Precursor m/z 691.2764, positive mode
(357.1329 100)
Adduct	[2M+Na]+
Neutral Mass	334.1430
Formula	C19H18N4O2
Instrument	Bruker timsTOF Pro 2
Collision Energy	40 eV
Ccs	249.8
